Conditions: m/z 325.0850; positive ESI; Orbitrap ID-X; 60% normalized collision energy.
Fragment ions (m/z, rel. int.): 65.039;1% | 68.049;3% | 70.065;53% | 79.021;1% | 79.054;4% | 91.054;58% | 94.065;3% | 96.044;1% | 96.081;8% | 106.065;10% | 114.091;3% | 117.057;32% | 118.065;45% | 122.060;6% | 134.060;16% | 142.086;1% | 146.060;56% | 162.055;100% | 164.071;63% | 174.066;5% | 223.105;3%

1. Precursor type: [M+H]+
2. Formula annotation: C14H16N2O5S
3. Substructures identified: carboxylic acid; lactam; sulfonamide; benzene ring; pyrrolidine
4. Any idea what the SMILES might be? CN1C(=O)Cc2cc(S(=O)(=O)N3CCCC3C(=O)O)ccc21
